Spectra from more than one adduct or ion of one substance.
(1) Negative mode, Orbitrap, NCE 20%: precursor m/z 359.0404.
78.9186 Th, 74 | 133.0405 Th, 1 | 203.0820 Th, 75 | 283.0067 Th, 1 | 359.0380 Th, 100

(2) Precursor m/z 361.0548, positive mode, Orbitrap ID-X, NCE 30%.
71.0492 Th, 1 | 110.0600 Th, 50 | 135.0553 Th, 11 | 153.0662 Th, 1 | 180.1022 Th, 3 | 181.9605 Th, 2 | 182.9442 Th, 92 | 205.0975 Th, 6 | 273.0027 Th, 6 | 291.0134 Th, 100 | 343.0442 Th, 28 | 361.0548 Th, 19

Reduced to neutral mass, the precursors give 360.0477 from 359.0404 as [M-H]-; 360.0475 from 361.0548 as [M+H]+.
{"formula": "C17H17BrN2O2", "fragments": "from the [M+H]+ precursor, 343.0442 C17H16BrN2O+; 291.0134 C13H12BrN2O+; 205.0975 C11H13N2O2+; 182.9442 C7H4BrO+; 135.0553 C7H7N2O+", "class": "Benzene and substituted derivatives / Anilides", "smiles": "CCCC(=O)Nc1cccc(NC(=O)c2ccccc2Br)c1"}
